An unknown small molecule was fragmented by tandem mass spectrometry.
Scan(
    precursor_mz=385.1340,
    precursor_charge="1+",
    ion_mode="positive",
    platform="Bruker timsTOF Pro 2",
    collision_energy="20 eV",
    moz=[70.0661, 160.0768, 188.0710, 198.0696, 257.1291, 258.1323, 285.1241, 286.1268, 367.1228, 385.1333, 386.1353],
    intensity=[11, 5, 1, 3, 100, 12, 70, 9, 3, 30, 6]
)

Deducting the [M+H]+ adduct from the precursor gives 385.1340 - 1.0073 = 384.1267 Da.
Only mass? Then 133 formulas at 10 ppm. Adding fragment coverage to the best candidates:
C14H15F3N8O2 -0.7 ppm, 97%
C12H20N10OS2 +1.1 ppm, 97%
C19H20N4O3S +2.9 ppm, 97%
While C19H20N4O3S and C14H15F3N8O2 explain an equal share of the peaks, the assignment goes to C19H20N4O3S (+2.9 ppm, RDBE 12).
Major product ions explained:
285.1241 C16H17N2O3+, loss of C3H4N2S
257.1291 C15H17N2O2+, loss of C4H4N2OS
160.0768 C10H10NO+, loss of C9H11N3O2S
70.0661 C4H8N+, loss of C15H13N3O3S; pyrrolinium (proline/pyrrolidine immonium)
Taken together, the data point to 1-[2-(5-methoxy-1H-indol-3-yl)acetyl]-N-(1,3-thiazol-2-yl)pyrrolidine-2-carboxamide (C19H20N4O3S; COc1ccc2[nH]cc(CC(=O)N3CCCC3C(=O)Nc3nccs3)c2c1).
